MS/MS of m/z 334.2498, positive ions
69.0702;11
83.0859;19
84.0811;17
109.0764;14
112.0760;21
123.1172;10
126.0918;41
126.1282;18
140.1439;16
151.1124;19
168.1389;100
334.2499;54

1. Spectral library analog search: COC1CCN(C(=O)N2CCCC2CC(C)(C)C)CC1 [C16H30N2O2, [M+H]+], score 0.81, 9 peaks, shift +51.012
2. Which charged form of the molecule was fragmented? [M+H]+
3. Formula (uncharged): C19H31N3O2
4. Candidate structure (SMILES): Cc1c(C2OCCC2C(=O)N2CCCC(C(C)(C)C)C2)cnn1C
5. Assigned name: 3-tert-butyl-1-[(2S,3S)-2-(1,5-dimethyl-1H-pyrazol-4-yl)oxolane-3-carbonyl]piperidine
6. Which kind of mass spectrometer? Bruker timsTOF Pro 2
7. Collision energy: 40 eV
8. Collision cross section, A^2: 190.0
